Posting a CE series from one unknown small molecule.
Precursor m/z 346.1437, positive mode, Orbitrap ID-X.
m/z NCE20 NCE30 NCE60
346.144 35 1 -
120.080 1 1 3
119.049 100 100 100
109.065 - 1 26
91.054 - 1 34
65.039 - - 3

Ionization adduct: [M+H]+. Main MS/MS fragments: 119.049 C8H7O+; 109.065 C7H9O+; 91.054 C7H7+. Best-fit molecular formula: C22H19NO3. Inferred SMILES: Cc1cccc(C(=O)Nc2cccc(OC(=O)c3cccc(C)c3)c2)c1.
